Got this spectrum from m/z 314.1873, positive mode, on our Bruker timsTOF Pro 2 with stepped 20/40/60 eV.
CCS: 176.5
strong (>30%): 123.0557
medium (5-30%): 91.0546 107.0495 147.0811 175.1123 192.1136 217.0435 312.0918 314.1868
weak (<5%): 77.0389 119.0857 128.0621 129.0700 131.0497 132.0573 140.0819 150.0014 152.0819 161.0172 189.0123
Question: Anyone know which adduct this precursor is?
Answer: [M+H]+
Question: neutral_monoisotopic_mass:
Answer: 313.1790
Question: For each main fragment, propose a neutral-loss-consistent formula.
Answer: 192.1136 C10H14N3O+; 175.1123 C12H15O+; 147.0811 C10H11O+; 132.0573 C7H6N3+; 123.0557 C6H7N2O+; 119.0857 C9H11+; 107.0495 C7H7O+; 91.0546 C7H7+
Question: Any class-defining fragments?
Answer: 91.0546 = benzyl/tropylium
Question: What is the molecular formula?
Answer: C18H23N3O2
Question: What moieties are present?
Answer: amide, benzene ring, pyrrolidine, pyrazole
Question: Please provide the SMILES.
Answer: CCOc1ccc(C2CCCN2C(=O)c2cc(C)n(C)n2)cc1
Question: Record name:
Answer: 3-[2-(4-ethoxyphenyl)pyrrolidine-1-carbonyl]-1,5-dimethyl-1H-pyrazole
